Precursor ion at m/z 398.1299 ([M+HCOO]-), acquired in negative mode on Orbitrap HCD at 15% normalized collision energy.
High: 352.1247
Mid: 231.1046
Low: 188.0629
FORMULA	C15H20FN5O2S
GROUPS	sulfonamide, benzene ring, piperazine, pyrimidine, aryl fluoride
SMILES	CC(C)NS(=O)(=O)N1CCN(c2ncnc3c(F)cccc23)CC1
